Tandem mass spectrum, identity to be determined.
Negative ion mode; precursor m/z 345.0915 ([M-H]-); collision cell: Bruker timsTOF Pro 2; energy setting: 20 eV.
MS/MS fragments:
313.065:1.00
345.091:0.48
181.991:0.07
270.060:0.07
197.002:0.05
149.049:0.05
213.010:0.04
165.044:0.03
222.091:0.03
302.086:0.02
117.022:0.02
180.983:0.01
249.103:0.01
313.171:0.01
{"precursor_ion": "C17H17N2O4S-", "neutral_losses": "CH4O (methanol) to 313.065", "formula": "C17H18N2O4S", "rdbe": "10", "groups": "methoxy, sulfonamide, carbamate, benzene ring", "smiles": "COC(=O)Nc1ccc(S(=O)(=O)NCC2Cc3ccccc32)cc1"}
